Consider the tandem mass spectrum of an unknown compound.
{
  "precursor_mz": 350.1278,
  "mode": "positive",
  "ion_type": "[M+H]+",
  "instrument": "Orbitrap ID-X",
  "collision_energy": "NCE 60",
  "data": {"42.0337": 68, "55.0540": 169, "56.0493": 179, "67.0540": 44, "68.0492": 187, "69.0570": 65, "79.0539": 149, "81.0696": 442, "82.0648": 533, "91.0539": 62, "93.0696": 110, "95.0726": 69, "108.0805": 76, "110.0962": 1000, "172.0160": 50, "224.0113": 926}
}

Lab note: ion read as [M+H]+, so M = 350.1278 - 1.0073 = 349.1205 Da.
Within 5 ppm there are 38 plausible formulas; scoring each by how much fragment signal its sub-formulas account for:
C14H21ClFN3O4 +0.2 ppm, 100%
C15H19N5O3S -1.0 ppm, 100%
C12H17F2N5O5 +2.1 ppm, 100%
C17H20ClN3O3 +3.4 ppm, 100%
C16H20N3O4P +4.0 ppm, 100%
C15H19N5O3S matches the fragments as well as C17H20ClN3O3; still, the formula is C17H20ClN3O3 (+3.4 ppm, RDBE 9).
Working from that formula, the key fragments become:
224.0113 C10H7ClNO3+, loss of C7H14N2
110.0962 C7H12N+, loss of C10H9ClN2O3
93.0696 C7H9+, loss of C10H12ClN3O3
82.0648 C5H8N+, loss of C12H13ClN2O3
81.0696 C6H9+, loss of C11H12ClN3O3
79.0539 C6H7+, loss of C11H14ClN3O3
68.0492 C4H6N+, loss of C13H15ClN2O3
56.0493 C3H6N+, loss of C14H15ClN2O3
55.0540 C4H7+, loss of C13H14ClN3O3
What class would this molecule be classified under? Organoheterocyclic compounds > Benzoxazines > Benzoxazinones
Annotated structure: Azasetron (C17H20ClN3O3), CN1C(=O)COc2c(C(=O)NC3CN4CCC3CC4)cc(Cl)cc21
